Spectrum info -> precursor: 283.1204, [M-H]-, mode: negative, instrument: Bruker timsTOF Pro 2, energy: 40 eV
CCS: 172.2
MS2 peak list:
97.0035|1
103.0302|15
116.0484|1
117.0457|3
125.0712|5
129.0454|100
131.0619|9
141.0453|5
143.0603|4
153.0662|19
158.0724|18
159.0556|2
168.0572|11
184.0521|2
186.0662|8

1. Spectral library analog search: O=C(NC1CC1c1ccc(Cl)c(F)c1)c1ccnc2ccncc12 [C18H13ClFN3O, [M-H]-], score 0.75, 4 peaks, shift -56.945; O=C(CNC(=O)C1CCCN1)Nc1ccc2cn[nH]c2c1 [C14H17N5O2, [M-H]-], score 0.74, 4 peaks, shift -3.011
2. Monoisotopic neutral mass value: 284.1273
3. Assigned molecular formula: C15H16N4O2
4. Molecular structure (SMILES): O=C(CNC(=O)c1ccc2cnccc2n1)NCC1CC1
